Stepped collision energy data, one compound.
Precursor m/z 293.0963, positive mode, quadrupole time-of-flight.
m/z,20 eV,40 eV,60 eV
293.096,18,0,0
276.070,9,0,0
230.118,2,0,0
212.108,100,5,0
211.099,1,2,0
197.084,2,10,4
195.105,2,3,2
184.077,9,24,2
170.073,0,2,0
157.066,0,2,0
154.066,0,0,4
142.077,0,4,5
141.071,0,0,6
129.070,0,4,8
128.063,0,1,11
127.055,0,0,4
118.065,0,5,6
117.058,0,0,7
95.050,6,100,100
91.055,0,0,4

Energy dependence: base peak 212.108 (C14H14NO+) at low CE -> 95.050 (C6H7O+) at high CE.
Adduct	[M+H]+
Fragments	212.108 C14H14NO+, 197.084 C13H11NO+, 184.077 C12H10NO+, 95.050 C6H7O+
Formula	C14H16N2O3S
Smiles	NS(=O)(=O)c1ccc2c(c1)N(C(=O)C1=CCCC1)CC2
